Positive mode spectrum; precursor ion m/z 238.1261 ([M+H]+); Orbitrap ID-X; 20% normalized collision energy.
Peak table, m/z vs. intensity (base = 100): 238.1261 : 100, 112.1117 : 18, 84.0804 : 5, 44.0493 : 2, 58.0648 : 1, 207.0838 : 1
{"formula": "C13H19NOS", "class": "Aryl thioethers", "smiles": "c1cc(O)ccc1SCCC1CCCN1C"}
